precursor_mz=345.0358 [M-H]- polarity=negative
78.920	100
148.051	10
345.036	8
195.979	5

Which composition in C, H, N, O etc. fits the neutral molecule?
C15H15BrN4O
Assign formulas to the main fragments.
195.979 C8H7BrN-, 148.051 C7H6N3O-, 78.920 Br-
Substructure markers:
78.920 = bromide
Structure, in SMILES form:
CCc1ncc(NC(=O)c2cc(Br)cnc2C2CC2)cn1
Which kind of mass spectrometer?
Bruker timsTOF Pro 2
Energy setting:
40 eV
Collision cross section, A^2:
177.2
